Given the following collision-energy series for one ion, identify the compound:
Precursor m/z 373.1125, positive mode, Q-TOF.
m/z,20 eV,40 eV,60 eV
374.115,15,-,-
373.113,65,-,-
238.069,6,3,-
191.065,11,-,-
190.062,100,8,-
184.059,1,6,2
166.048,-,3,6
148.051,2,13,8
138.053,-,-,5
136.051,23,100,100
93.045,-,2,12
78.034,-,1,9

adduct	[M+H]+
formula	C15H15F3N4O4
smiles	O=C(O)C1CN(C(=O)CCn2nc3ccccn3c2=O)CC1C(F)(F)F
